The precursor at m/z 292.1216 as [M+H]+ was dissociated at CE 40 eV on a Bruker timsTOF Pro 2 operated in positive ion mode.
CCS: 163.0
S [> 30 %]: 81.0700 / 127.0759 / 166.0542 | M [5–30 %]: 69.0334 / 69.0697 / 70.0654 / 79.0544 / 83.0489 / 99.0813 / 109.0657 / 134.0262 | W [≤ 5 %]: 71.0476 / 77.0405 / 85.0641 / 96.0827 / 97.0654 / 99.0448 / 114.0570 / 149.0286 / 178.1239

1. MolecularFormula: C12H21NO5S
2. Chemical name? N-(4-methoxy-1,1-dioxo-1lambda6-thiolan-3-yl)-2-methyloxane-4-carboxamide
3. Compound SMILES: COC1CS(=O)(=O)CC1NC(=O)C1CCOC(C)C1
